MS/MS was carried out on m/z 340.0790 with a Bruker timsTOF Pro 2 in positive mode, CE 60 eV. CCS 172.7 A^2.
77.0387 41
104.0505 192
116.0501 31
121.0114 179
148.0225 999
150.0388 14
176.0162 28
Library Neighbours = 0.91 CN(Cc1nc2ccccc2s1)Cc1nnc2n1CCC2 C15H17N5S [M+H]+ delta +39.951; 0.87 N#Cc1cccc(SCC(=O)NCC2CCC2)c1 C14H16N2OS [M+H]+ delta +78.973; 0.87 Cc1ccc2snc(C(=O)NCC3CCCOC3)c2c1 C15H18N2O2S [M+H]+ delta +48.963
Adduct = [M+H]+
Formula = C14H17N3O3S2
Fragments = 148.0225 C8H6NS+, 77.0387 C6H5+
Diagnostic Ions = 77.0387 = phenyl
Groups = amide; sulfonamide; benzene ring; piperidine
Smiles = Cc1ccc2snc(C(=O)N3CCCC(S(N)(=O)=O)C3)c2c1
Name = 1-(5-methyl-1,2-benzothiazole-3-carbonyl)piperidine-3-sulfonamide
